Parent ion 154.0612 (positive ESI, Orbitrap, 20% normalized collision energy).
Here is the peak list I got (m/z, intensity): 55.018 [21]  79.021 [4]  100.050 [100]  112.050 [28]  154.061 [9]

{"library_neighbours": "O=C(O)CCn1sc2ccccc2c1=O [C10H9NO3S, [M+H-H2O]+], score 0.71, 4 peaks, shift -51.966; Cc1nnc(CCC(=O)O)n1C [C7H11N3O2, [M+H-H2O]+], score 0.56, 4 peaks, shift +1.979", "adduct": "[M+H-H2O]+", "candidate_formulas": "C6H9N3O3 (+0.6 ppm), C4H11F2N3S (+1.8 ppm)", "formula": "C6H9N3O3", "precursor_ion": "C6H8N3O2+", "fragments": "112.050 C4H6N3O+; 100.050 C3H6N3O+; 55.018 C3H3O+", "rdbe": "4", "smiles": "Cn1cnn(CCC(=O)O)c1=O"}
